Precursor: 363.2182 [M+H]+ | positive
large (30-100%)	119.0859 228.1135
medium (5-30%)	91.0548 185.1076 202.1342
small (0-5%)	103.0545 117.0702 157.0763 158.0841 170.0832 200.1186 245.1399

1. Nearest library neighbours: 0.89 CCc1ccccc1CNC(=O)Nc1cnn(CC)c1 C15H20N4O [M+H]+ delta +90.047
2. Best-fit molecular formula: C22H26N4O
3. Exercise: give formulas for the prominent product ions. 228.1135 C13H14N3O+; 202.1342 C12H16N3+; 185.1076 C12H13N2+; 119.0859 C9H11+; 91.0548 C7H7+
4. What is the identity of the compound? 4-(1H-1,3-benzodiazol-2-yl)-N-[1-(2-methylphenyl)ethyl]piperidine-1-carboxamide
5. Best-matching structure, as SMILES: Cc1ccccc1C(C)NC(=O)N1CCC(c2nc3ccccc3[nH]2)CC1
6. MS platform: Bruker timsTOF Pro 2
7. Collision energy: 40 eV
8. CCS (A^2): 182.4
